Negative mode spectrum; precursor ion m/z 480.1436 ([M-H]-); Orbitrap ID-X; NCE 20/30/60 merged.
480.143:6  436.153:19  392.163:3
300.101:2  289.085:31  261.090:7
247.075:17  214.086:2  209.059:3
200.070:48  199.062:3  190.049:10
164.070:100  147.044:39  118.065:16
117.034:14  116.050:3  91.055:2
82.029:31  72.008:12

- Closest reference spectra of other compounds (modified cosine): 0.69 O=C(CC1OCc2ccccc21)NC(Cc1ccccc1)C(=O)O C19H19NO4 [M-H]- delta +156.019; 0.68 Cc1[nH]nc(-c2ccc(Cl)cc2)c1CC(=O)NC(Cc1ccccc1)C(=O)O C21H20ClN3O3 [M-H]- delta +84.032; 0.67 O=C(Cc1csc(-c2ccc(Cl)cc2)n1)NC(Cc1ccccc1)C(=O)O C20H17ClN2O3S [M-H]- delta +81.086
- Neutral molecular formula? C29H23NO6
- Label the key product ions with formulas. 164.070 C9H10NO2-; 147.044 C9H7O2-; 82.029 C4H4NO-
- Compound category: Organic acids and derivatives > Carboxylic acids and derivatives
- Give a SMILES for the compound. Cc1c(CC(=O)NC(Cc2ccccc2)C(=O)O)c(=O)oc2cc3occ(-c4ccccc4)c3cc12
- Name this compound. EiM07-29223
